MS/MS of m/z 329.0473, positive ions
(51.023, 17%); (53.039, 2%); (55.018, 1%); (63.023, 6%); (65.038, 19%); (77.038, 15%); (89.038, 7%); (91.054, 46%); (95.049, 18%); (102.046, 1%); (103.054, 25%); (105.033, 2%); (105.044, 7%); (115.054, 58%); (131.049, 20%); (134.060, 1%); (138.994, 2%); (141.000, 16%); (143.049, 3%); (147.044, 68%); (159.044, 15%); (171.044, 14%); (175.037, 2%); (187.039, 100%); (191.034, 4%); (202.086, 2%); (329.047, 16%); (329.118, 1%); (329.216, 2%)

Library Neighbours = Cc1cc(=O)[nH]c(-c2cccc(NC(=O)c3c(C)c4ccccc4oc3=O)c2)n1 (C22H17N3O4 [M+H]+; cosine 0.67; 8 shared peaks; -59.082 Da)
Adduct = [M+H]+
Formula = C17H12O5S
Precursor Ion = C17H13O5S+
Smiles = O=C(CS(=O)(=O)c1ccccc1)c1cc2ccccc2oc1=O
Instrument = Orbitrap ID-X, MSn scans merged into one pseudo-MS2
Collision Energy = merged NCE 20/30/40/60
